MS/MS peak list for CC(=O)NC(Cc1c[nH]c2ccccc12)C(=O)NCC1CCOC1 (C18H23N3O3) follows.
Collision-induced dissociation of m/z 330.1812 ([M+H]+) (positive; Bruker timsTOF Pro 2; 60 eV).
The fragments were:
132.081 999 C9H10N+
159.092 582 C10H11N2+
130.066 560 C9H8N+
142.066 471 C10H8N+
115.055 345 C9H7+
117.058 272 C8H7N+
170.060 192 C11H8NO+
169.076 105 C11H9N2+
118.065 96 C8H8N+
158.084 72 C10H10N2+
144.080 57 C10H10N+
105.071 35
140.050 34 C10H6N+
183.092 29 C12H11N2+
103.054 21
